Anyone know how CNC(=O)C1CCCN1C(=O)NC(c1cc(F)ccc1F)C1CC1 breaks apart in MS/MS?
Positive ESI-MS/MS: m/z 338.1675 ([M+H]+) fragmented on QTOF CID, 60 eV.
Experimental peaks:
70.0657, 13 C4H8N+ / 101.0202, 3
107.0294, 3 C7H4F+ / 127.0357, 100 C7H5F2+
146.0529, 5 / 147.0606, 3 C10H8F+
152.0435, 5 C6H6N3O2+ / 167.0670, 3 C10H9F2+
